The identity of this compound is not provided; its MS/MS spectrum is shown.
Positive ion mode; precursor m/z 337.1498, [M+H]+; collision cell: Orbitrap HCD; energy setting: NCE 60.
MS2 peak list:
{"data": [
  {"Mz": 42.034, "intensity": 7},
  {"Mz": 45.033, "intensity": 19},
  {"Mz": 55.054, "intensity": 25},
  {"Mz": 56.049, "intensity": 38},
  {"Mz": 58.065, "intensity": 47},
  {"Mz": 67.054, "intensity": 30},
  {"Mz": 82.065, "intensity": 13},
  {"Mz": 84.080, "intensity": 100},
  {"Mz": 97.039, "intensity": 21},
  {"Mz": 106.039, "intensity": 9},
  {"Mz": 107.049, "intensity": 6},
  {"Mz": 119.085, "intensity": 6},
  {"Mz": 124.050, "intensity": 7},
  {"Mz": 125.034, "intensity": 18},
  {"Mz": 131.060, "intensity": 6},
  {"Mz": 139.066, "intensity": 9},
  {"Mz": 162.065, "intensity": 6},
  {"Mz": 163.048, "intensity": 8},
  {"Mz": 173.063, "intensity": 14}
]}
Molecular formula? C15H20N4O5. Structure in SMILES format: C(COC)C(=O)N1CCC(NC(=O)c2cnc(C(=O)O)cn2)CC1.
